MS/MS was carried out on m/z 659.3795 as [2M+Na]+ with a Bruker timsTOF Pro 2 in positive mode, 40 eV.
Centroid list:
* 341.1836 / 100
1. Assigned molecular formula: C18H26N2O3
2. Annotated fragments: 341.1836 C18H26N2NaO3+
